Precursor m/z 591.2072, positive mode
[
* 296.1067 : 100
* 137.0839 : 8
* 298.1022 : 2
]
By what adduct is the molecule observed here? [2M+H]+. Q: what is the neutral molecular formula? C13H17N3O3S. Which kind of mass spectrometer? Bruker timsTOF Pro 2. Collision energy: 20 eV. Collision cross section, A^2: 236.4.
